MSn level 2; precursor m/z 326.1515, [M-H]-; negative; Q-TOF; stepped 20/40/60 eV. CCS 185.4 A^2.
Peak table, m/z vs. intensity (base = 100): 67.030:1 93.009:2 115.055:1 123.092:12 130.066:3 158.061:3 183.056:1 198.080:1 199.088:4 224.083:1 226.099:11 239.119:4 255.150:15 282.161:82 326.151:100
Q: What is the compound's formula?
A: C18H21N3O3
Q: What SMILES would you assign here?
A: CC(C)(C)n1cc(C(=O)N2Cc3ccccc3CC2C(=O)O)cn1
